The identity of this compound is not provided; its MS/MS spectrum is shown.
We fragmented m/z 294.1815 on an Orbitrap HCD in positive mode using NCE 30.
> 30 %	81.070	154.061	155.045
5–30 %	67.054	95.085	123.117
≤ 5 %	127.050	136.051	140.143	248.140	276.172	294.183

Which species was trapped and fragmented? [M+H]+. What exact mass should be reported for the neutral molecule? 293.1739. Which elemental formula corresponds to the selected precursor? C15H24N3O3+. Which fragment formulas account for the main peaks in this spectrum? 154.061 C6H8N3O2+; 123.117 C9H15+; 95.085 C7H11+; 81.070 C6H9+; 67.054 C5H7+. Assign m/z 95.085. C7H11+. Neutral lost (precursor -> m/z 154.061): C9H16O. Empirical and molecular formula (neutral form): C15H23N3O3. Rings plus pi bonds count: 6. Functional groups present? amide; alcohol; methoxy. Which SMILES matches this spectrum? COc1ccc(C(=O)NC(CCO)C2CCCCC2)nn1.
